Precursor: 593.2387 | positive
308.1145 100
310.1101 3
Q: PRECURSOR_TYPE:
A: [2M+Na]+
Q: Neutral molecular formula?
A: C13H20ClN3O2
Q: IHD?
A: 5
Q: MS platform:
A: Bruker timsTOF Pro 2
Q: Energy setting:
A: 40 eV
Q: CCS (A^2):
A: 246.2
